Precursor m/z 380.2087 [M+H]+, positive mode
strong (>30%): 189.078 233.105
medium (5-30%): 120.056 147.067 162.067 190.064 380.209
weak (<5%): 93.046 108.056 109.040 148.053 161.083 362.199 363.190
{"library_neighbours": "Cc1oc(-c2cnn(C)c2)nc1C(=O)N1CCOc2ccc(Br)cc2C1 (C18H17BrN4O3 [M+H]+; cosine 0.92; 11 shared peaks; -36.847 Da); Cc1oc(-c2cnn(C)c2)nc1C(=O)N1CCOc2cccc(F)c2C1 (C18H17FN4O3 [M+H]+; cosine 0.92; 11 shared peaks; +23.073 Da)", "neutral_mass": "379.2008", "formula": "C21H25N5O2", "smiles": "CCc1ccc(C2CNCCN2C(=O)c2nc(-c3cnn(C)c3)oc2C)cc1", "name": "2-(4-ethylphenyl)-1-[5-methyl-2-(1-methyl-1H-pyrazol-4-yl)-1,3-oxazole-4-carbonyl]piperazine", "instrument": "Bruker timsTOF Pro 2", "collision_energy": "stepped 20/40/60 eV", "ccs": "202.4"}
